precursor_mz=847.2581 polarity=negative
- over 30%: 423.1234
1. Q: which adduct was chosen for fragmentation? [2M-H]-
2. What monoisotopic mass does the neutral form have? 424.1318
3. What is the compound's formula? C20H20N6O3S
4. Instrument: Bruker timsTOF Pro 2
5. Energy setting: 20 eV
6. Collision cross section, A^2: 273.1
